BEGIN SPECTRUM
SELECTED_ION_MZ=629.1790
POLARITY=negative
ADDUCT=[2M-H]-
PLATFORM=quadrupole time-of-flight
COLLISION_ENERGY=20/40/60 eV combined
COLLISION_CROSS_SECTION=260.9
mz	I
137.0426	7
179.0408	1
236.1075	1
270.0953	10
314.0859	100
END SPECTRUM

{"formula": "C17H17NO3S", "precursor_ion": "C34H33N2O6S2-", "fragments": "314.0859 C17H16NO3S-; 270.0953 C16H16NOS-; 137.0426 C8H9S-", "smiles": "Cc1ccc(C2CC2C(=O)NCc2cccc(C(=O)O)c2)s1"}
